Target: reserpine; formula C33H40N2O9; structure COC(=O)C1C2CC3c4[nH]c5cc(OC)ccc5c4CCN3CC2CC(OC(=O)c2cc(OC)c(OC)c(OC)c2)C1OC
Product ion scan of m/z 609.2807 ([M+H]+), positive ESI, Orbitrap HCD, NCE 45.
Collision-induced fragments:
mz <- c(154.0521, 159.0676, 160.0754, 167.0701, 174.0911, 188.1067, 192.1016, 195.0649, 200.1067, 224.1280, 236.1278, 365.1850)
intensity <- c(3, 3, 4, 3, 79, 4, 8, 100, 4, 3, 10, 4)
ion <- c("C10H6N2+", "C10H9NO+", "C10H10NO+", "C9H11O3+", "C11H12NO+", "C12H14NO+", "C11H14NO2+", "C10H11O4+", "C13H14NO+", "C12H18NO3+", "C13H18NO3+", "C22H25N2O3+")
